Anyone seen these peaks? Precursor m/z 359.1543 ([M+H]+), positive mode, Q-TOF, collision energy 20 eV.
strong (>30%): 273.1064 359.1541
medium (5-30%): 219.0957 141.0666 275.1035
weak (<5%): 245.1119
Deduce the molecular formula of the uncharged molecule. C18H22N4O2S. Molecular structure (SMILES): CC(Sc1nccn1-c1ccccc1C(C)C)C(=O)N1CCNC1=O.
